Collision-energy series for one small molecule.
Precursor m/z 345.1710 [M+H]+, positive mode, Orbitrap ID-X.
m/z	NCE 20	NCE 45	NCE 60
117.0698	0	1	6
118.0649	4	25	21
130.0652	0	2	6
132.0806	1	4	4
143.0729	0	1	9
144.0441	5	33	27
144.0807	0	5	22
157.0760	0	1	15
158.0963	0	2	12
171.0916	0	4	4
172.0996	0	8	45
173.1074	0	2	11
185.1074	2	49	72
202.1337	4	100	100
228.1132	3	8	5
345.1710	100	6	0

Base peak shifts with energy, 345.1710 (C21H21N4O+) first, then 202.1337 (C12H16N3+) at the top of the ramp.
Formula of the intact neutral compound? C21H20N4O
What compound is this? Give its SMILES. c12ccccc1[nH]c(C(=O)NCCc1ccc(-c3ccnn3C)cc1)c2
